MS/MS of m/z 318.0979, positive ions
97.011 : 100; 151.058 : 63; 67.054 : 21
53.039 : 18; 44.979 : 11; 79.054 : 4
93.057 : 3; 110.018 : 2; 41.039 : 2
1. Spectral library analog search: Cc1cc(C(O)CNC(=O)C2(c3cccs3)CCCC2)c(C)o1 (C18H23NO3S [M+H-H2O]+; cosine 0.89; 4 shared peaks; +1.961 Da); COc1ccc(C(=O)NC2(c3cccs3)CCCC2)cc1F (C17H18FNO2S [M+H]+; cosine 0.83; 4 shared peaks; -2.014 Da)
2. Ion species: [M+H]+
3. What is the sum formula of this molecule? C17H19NOS2
4. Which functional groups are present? amide; thioether; benzene ring; thiophene
5. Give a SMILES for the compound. CSc1ccccc1NC(=O)C1(c2cccs2)CCCC1
6. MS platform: Orbitrap ID-X, MSn scans merged into one pseudo-MS2
7. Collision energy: stepped or merged NCE 15/20/40/60
